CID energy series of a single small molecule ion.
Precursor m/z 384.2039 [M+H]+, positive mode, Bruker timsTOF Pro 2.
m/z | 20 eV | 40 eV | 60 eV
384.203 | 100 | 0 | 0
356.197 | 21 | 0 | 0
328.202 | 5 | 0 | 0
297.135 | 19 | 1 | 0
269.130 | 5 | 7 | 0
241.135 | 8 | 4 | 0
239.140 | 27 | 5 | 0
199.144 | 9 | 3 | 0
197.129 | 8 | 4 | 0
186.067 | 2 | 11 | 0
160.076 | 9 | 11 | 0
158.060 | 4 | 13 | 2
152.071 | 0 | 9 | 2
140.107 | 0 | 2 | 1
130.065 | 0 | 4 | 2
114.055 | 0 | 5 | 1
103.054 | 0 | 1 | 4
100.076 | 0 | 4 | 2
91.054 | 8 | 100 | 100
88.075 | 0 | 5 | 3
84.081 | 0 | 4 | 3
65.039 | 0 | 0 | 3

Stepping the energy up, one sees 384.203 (C20H26N5O3+) lose its lead to 91.054 (C7H7+).
Which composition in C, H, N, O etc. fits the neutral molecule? C20H25N5O3
Best-matching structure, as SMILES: O=C(c1cn(Cc2ccccc2)nn1)N1CCCC(C(=O)N2CCOCC2)C1
Compound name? 4-[1-(1-benzyl-1H-1,2,3-triazole-4-carbonyl)piperidine-3-carbonyl]morpholine
